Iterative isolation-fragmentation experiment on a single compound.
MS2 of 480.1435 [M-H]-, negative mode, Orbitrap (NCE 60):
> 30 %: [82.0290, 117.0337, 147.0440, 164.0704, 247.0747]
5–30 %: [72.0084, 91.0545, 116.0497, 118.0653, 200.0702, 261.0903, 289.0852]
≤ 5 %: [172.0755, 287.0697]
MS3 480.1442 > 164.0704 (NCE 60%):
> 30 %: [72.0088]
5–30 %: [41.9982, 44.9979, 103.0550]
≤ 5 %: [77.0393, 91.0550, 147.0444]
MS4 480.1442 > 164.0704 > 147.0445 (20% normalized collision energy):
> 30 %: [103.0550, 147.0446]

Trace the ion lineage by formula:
C29H22NO6- -(C20H12O4)-> C9H10NO2- -(H3N)-> C9H7O2-
Q: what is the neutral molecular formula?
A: C29H23NO6
Q: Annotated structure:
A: Cc1c(CC(=O)NC(Cc2ccccc2)C(=O)O)c(=O)oc2cc3occ(-c4ccccc4)c3cc12
Q: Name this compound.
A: EiM07-29223
